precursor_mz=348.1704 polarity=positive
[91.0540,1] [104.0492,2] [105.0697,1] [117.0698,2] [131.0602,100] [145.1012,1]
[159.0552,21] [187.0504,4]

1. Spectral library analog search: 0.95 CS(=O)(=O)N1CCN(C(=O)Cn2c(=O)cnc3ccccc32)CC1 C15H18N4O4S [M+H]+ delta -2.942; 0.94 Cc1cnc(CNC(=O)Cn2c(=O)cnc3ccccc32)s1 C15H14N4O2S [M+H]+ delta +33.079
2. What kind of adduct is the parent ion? [M+H]+
3. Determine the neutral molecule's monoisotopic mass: 347.1634
4. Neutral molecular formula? C21H21N3O2
5. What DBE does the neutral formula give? 13
6. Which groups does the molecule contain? amide; benzene ring
7. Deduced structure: CC1(C)CN(C(=O)Cn2c(=O)cnc3ccccc32)C1c1ccccc1
8. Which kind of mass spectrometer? Orbitrap ID-X
9. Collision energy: NCE 60
